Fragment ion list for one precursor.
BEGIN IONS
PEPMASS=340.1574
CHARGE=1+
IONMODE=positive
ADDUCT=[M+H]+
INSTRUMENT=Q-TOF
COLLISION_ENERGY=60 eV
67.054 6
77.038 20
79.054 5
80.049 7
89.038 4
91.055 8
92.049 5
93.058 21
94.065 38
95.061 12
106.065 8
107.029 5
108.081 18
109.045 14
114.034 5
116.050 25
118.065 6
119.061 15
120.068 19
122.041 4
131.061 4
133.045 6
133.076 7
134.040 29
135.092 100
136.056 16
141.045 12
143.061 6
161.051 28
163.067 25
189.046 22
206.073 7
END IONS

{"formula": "C18H18FN5O", "smiles": "Cn1ncc2c1CCCC2NC(=O)c1ccc(-n2cccn2)c(F)c1"}
